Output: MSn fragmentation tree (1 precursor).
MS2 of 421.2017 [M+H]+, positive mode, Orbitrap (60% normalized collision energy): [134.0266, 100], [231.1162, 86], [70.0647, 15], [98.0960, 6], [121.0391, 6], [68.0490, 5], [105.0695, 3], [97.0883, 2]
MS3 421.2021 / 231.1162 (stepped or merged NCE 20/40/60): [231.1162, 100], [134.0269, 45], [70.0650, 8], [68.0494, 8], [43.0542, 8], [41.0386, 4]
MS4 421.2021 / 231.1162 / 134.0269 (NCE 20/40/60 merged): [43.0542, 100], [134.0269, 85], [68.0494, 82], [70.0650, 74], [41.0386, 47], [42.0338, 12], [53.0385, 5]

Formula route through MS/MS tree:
C19H29N6O3S+, minus C9H10N4O gives C10H19N2O2S+, minus C6H11N gives C4H8NO2S+
Molecular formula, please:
C19H28N6O3S
Structural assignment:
N1(S(=O)(=O)N2CCCC2)CCC(COc2cc(-n3nc(C)cc3C)ncn2)CC1
